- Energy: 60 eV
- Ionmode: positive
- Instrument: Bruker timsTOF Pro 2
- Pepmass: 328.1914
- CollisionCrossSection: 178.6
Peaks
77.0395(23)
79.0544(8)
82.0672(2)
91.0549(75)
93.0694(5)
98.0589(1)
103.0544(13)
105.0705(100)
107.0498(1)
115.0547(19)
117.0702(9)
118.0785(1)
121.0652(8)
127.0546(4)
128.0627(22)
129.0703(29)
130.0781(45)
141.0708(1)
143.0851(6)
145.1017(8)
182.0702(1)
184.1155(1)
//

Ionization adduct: [M+H]+. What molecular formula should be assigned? C20H25NO3. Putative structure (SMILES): Cc1ccc(CC(CO)CNC(=O)COc2cccc(C)c2)cc1.
